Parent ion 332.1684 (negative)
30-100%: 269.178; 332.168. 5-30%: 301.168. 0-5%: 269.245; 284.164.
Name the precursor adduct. [M-H]-. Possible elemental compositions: C9H25F2N7O2S (-0.5 ppm), C16H25F2NO4 (+1.5 ppm), C19H27NO2S (-1.7 ppm), C17H21F2N5 (-2.5 ppm), C19H24FNO3 (+5.0 ppm); 13 CHNOPSFCl formulas within 5 ppm. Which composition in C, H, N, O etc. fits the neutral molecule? C19H27NO2S. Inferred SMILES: C1C(C(=O)Nc2cccc(C[S+](C)[O-])c2)CCC2CCCCC12. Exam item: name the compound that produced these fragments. N-[3-(methanesulfinylmethyl)phenyl]-decahydronaphthalene-2-carboxamide. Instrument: Orbitrap ID-X. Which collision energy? NCE 20%.
